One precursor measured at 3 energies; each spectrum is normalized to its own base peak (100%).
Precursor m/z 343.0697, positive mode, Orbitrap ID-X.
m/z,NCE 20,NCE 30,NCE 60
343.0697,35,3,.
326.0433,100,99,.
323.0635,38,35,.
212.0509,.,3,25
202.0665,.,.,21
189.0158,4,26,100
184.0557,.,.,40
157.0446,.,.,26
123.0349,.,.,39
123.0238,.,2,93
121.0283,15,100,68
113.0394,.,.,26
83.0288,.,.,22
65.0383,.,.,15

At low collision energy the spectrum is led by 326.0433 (C15H8F4NO3+); at high energy, 189.0158 (C8H4F3O2+) takes over.
adduct: [M+H]+
formula: C15H10F4N2O3
smiles: NC(=O)c1cc(NC(=O)c2ccccc2OC(F)(F)F)ccc1F
